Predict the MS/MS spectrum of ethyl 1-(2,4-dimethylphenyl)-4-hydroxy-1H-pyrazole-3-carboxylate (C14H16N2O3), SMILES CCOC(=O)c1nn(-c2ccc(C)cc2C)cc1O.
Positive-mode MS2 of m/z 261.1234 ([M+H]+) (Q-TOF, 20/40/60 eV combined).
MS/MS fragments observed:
77.039:8
79.054:5
103.055:5
105.070:13
117.058:25
130.065:6
131.073:4
132.081:21
160.076:3
215.082:100
Ion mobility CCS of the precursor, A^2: 160.7
